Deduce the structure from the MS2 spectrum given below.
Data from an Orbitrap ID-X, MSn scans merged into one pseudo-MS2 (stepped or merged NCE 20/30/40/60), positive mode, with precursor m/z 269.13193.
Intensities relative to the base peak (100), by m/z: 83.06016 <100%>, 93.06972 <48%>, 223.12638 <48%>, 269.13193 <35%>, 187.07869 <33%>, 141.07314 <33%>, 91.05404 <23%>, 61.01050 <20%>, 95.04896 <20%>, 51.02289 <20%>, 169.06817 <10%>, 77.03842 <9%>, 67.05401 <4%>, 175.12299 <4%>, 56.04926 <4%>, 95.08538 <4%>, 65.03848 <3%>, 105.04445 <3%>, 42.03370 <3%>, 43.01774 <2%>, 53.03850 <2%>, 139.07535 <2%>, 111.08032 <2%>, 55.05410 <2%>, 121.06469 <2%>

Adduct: [M+H]+
Formula: C13H20N2O2S
Smiles: CSCC1CCC(C(=O)O)(n2cc(C)cn2)CC1
Name: 1-(4-methyl-1H-pyrazol-1-yl)-4-[(methylsulfanyl)methyl]cyclohexane-1-carboxylic acid
